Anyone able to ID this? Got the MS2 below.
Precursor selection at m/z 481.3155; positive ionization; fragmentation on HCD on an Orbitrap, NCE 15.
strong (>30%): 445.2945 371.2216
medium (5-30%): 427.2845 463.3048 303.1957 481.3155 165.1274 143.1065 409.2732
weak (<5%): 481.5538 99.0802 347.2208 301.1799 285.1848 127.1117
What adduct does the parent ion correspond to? [M+H]+. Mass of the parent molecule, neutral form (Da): 480.3087. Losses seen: H4O2 (two waters) to 445.2945. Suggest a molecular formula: C27H44O7. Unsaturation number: 6. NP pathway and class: Terpenoids; Steroids; Ecdysteroids. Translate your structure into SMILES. CC(C)(O)CCC(O)C(C)(O)C1CCC2(O)C3=CC(=O)C4CC(O)C(O)CC4(C)C3CCC12C. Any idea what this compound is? 20-HYDROXYECDYSONE.
